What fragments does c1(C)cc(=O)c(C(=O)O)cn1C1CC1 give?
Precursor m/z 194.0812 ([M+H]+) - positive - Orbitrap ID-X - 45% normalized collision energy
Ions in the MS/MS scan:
- +++ [30-100%]: 41.0385 [C3H5+], 194.0811 [C10H12NO3+]
- ++ [5-30%]: 67.0540, 79.0539, 81.0696, 108.0805 [C7H10N+], 132.0806 [C9H10N+], 136.0391 [C7H6NO2+], 148.0755 [C9H10NO+], 176.0706 [C10H10NO2+]
- + [0-5%]: 80.0492 [C5H6N+], 108.0442 [C6H6NO+], 120.0806 [C8H10N+], 122.0235 [C6H4NO2+], 166.0499 [C8H8NO3+]
